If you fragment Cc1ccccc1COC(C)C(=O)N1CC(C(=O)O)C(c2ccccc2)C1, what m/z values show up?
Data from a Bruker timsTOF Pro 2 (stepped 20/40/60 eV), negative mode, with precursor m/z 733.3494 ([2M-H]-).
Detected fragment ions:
strong (>30%): 366.173
medium (5-30%): 117.072 192.102
weak (<5%): 88.041 322.181
Collision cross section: 271.2
